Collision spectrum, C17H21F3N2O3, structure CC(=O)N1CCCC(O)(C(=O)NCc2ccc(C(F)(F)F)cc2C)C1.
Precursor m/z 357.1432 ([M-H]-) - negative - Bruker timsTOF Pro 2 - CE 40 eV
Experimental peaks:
major:
159.043 [C8H6F3-]
moderate:
98.061 [C5H8NO-], 140.072 [C7H10NO2-], 168.063 [C9H8F2N-], 188.069 [C9H9F3N-], 315.134 [C15H18F3N2O2-]
minor:
143.081, 173.058 [C9H8F3-], 216.064 [C10H9F3NO-]
Collision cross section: 184.5
